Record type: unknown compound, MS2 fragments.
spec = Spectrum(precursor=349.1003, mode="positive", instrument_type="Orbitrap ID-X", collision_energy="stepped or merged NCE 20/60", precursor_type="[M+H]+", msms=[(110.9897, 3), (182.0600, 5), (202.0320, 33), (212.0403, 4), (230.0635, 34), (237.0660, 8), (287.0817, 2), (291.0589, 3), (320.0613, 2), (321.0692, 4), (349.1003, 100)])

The [M+H]+ assignment implies a neutral mass of 349.1003 - 1.0073 = 348.0930 Da.
We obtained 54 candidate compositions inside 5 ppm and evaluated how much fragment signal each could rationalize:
C10H14F2N8O2S +0.5 ppm, 100%
C20H16N2O2S -0.6 ppm, 100%
C11H18FN6O2PS -1.0 ppm, 100%
C8H16F3N6O4P +2.2 ppm, 89%
Equal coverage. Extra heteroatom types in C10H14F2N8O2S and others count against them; C20H16N2O2S stands (-0.6 ppm, RDBE 14).
Major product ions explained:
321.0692 C18H13N2O2S+, loss of ethylene (C2H4)
291.0589 C17H11N2OS+, loss of C3H6O
237.0660 C14H9N2O2+, loss of C6H8S
Substructures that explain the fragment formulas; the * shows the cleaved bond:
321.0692 *Oc1ccc(-n2c(-c3cccs3)nc3ccccc3c2=O)cc1
237.0660 *Oc1ccc(-n2c(*)nc3ccccc3c2=O)cc1
ID: CCOc1ccc(-n2c(-c3cccs3)nc3ccccc3c2=O)cc1  FORMULA: C20H16N2O2S
